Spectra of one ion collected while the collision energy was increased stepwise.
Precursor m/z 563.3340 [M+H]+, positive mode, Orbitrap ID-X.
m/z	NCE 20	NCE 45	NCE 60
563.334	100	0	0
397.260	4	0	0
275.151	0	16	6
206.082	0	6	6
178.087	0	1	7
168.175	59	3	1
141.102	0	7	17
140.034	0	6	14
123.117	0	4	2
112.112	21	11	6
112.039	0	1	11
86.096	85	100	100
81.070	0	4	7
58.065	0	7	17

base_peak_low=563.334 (C31H43N6O4+); base_peak_high=86.096 (C5H12N+)
FRAGMENTS	275.151 C14H19N4O2+, 168.175 C11H22N+, 141.102 C7H13N2O+, 112.112 C7H14N+, 86.096 C5H12N+, 58.065 C3H8N+
FORMULA	C31H42N6O4
SMILES	CCN1C(C)(C)CC(Oc2ccc(C(=O)Nc3ccc(NC(=O)Nc4cc(C(C)(C)C)on4)cc3)nc2)CC1(C)C
